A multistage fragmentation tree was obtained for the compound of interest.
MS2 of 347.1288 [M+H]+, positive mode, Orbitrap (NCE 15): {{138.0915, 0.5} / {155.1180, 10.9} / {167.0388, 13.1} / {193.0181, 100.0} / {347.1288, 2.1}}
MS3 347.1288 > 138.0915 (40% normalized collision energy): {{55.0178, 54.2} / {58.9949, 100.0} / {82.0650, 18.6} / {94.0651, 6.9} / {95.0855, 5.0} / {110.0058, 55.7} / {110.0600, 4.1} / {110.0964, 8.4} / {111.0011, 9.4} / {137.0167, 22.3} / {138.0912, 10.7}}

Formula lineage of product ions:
C15H19N6O2S+ -(C7H7N5OS)-> C8H12NO+
Composition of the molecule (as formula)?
C15H18N6O2S
Enter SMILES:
O=C1CCC(NC(=O)Nc2cn[nH]c2-c2nccs2)C2(CCC2)N1
